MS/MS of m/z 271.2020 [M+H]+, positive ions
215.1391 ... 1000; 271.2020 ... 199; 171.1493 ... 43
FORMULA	C14H26N2O3
NEUTRAL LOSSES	C4H8 (butene) to 215.1391; C5H8O2 (a Boc group, as isobutene + CO2) to 171.1493
NAME	tert-Butyl 3-(2-morpholinoethyl)azetidine-1-carboxylate
SMILES	N1(C(=O)OC(C)(C)C)CC(CCN2CCOCC2)C1
INSTRUMENT	Orbitrap ID-X
COLLISION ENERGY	20% (normalized)
